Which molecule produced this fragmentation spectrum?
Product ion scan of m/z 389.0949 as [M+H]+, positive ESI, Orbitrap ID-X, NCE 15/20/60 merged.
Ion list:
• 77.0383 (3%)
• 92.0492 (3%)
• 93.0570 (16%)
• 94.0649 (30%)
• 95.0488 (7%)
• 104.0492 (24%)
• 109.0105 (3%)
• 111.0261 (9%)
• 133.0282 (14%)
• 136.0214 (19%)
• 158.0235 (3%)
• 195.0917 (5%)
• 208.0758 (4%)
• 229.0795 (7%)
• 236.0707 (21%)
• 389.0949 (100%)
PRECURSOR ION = C22H17N2O3S+
FRAGMENTS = 236.0707 C15H10NO2+; 136.0214 C7H6NS+; 104.0492 C7H6N+; 94.0649 C6H8N+; 93.0570 C6H7N+
FORMULA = C22H16N2O3S
RDBE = 16
SMILES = O=C1c2ccccc2C2(O)N(c3ccccc3)C(=S)N(c3ccccc3)C12O
